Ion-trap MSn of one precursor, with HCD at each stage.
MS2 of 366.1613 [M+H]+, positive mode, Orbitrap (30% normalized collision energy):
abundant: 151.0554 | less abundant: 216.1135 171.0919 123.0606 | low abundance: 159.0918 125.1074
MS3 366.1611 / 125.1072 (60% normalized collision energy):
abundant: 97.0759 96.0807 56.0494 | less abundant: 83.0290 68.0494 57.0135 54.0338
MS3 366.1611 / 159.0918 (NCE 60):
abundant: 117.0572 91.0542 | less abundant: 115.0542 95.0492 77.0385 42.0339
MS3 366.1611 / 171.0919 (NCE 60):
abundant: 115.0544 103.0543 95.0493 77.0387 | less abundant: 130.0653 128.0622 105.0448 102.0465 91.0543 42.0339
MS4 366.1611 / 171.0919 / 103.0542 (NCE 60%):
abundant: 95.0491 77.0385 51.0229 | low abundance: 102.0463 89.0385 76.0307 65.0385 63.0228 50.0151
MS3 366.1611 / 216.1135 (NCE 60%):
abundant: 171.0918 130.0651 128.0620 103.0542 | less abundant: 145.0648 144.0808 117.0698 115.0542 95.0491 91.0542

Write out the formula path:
C21H21FN3O2+, minus C11H10FNO2 gives C10H11N2+
C21H21FN3O2+, minus C10H10FNO2 gives C11H11N2+, minus C3H4N2 gives C8H7+
C21H21FN3O2+, minus C9H7FO gives C12H14N3O+
FORMULA	C21H20FN3O2
SMILES	Cc1nn(CC(=O)NC2CCOc3ccc(F)cc32)cc1-c1ccccc1
